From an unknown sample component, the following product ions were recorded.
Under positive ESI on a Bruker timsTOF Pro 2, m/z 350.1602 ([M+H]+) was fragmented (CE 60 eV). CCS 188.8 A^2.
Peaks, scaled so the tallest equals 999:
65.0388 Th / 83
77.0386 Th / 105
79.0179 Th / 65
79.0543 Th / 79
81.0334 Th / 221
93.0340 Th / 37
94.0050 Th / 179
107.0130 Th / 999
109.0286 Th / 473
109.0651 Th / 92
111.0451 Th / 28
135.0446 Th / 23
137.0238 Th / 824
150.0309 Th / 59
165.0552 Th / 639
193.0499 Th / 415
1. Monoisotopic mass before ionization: 349.1525
2. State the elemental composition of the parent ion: C18H24NO6+
3. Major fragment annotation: 193.0499 C10H9O4+; 165.0552 C9H9O3+; 137.0238 C7H5O3+; 109.0286 C6H5O2+; 107.0130 C6H3O2+
4. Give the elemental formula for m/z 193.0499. C10H9O4+
5. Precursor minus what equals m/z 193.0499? C8H15NO2
6. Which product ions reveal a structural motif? 77.0386 = phenyl
7. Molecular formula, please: C18H23NO6
8. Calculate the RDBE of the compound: 8
9. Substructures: ester; amide; methoxy; benzene ring; piperidine
10. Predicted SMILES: COc1cc(C(=O)OCC(=O)N2CCC(C)CC2)cc2c1OCCO2
